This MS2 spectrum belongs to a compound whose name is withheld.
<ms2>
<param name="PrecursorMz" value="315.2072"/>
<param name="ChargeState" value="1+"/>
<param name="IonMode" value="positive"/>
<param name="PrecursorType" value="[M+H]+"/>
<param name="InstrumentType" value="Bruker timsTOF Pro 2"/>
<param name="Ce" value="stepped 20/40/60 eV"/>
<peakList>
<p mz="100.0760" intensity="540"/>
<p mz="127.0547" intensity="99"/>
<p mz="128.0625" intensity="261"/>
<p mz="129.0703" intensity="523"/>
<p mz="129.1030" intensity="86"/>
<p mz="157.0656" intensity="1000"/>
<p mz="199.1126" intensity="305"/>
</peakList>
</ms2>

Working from [M+H]+: M = 315.2072 - 1.0073 = 314.1999 Da.
The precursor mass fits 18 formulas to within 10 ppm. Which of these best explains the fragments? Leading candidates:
C10H28FN6O2P +1.2 ppm, 69%
C19H26N2O2 +1.6 ppm, 100%
C9H24F2N8O2 +2.8 ppm, 55%
C19H26N2O2 (+1.6 ppm, RDBE 8) gives the best fit to the product ions.
Fragment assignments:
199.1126 C14H15O+, loss of C5H12N2O
157.0656 C11H9O+, loss of C8H18N2O
129.1030 C6H13N2O+, loss of C13H14O
129.0703 C10H9+, loss of C9H18N2O2
128.0625 C10H8+, loss of C9H19N2O2
127.0547 C10H7+, loss of C9H20N2O2
100.0760 C5H10NO+, loss of C14H17NO
Annotation: c1(OC(C)C)ccc2ccccc2c1CNC(=O)N(C)C(C)C, C19H26N2O2
